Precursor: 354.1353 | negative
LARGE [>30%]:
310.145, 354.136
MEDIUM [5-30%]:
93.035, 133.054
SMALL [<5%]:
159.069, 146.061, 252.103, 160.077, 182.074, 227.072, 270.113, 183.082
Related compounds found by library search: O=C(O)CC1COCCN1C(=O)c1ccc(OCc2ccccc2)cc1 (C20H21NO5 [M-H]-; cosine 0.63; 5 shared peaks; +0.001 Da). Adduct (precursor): [M-H]-. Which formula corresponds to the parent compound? C20H21NO5. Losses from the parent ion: CO2 (carbon dioxide) to 310.145. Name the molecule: 2-{4-[4-(phenoxymethyl)benzoyl]morpholin-3-yl}acetic acid. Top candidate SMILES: N1(C(=O)c2ccc(COc3ccccc3)cc2)CCOCC1CC(=O)O. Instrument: Bruker timsTOF Pro 2. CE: stepped 20/40/60 eV. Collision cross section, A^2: 184.4.
